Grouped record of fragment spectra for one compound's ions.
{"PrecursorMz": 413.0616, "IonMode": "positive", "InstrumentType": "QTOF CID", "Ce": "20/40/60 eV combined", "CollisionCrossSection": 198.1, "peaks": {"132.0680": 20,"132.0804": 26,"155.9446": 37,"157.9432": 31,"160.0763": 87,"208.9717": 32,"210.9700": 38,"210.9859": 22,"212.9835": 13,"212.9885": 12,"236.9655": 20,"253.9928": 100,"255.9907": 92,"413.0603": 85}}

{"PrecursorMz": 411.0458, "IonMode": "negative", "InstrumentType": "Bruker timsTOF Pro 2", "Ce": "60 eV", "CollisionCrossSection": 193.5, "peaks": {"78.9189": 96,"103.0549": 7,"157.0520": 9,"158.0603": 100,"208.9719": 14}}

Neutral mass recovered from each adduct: 412.0543 from 413.0616 as [M+H]+; 412.0531 from 411.0458 as [M-H]-.
{"formula": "C19H17BrN4O2", "fragments": "from the [M+H]+ precursor, 253.9928 C9H9BrN3O+; 210.9859 C8H8BrN2+; 208.9717 C8H6BrN2+; 160.0763 C10H10NO+; 132.0804 C9H10N+", "name": "6-bromo-2-methyl-N-[1-(2-oxo-2,3-dihydro-1H-indol-5-yl)ethyl]imidazo[1,2-a]pyridine-3-carboxamide", "smiles": "Cc1nc2ccc(Br)cn2c1C(=O)NC(C)c1ccc2c(c1)CC(=O)N2"}
